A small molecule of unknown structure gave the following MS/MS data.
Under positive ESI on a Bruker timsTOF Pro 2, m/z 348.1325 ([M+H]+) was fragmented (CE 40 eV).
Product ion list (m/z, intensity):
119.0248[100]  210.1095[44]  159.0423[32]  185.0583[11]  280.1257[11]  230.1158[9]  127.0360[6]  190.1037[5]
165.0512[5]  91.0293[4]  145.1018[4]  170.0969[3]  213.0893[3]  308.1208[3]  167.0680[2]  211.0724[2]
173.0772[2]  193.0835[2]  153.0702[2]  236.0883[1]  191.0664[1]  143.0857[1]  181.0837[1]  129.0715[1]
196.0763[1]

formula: C18H16F3N3O
groups: amide; nitrile; benzene ring; piperidine; trifluoromethyl
name: 4-{3-[3-(trifluoromethyl)phenyl]piperidine-1-carbonyl}-1H-pyrrole-2-carbonitrile
smiles: N#Cc1cc(C(=O)N2CCCC(c3cccc(C(F)(F)F)c3)C2)c[nH]1
